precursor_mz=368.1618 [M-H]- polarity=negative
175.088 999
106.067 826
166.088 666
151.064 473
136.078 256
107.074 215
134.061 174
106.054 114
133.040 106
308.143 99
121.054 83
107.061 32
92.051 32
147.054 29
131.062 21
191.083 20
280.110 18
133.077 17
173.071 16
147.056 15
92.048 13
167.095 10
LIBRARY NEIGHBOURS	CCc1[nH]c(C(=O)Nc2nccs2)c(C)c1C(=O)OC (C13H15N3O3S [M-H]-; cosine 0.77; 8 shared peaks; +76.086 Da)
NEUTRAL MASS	369.1689
FORMULA	C20H23N3O4
RDBE	11
NAME	methyl 2-ethyl-4-methyl-5-{[4-(2-oxopyrrolidin-1-yl)phenyl]carbamoyl}-1H-pyrrole-3-carboxylate
SMILES	CCc1[nH]c(C(=O)Nc2ccc(N3CCCC3=O)cc2)c(C)c1C(=O)OC
INSTRUMENT	Bruker timsTOF Pro 2
COLLISION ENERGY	60 eV
CCS	202.9
